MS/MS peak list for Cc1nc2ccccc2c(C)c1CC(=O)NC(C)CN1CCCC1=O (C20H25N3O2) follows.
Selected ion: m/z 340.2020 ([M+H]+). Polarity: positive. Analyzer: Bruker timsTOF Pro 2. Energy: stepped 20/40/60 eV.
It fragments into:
126.0923   210 [C7H12NO+] / 128.0631   27 / 142.0667   28 [C10H8N+] / 154.0661   29 [C11H8N+] / 155.0736   28 [C11H9N+] / 168.0819   24 [C12H10N+] / 170.0975   490 [C12H12N+] / 198.0922   161 [C13H12NO+] / 340.2041   999 [C20H26N3O2+]
Ion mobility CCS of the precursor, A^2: 181.6
